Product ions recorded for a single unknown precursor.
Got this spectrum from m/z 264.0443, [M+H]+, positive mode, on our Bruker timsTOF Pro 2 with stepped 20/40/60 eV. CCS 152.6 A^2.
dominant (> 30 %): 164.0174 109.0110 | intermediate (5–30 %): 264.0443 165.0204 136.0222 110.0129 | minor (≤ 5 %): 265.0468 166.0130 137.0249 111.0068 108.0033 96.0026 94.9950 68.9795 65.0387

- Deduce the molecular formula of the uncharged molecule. C11H9N3O3S
- Proposed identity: 3-methyl-4-{[2-(thiophen-2-yl)-1,3-oxazol-4-yl]methyl}-4,5-dihydro-1,2,4-oxadiazol-5-one
- Any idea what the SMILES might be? Cc1noc(=O)n1Cc1coc(-c2cccs2)n1
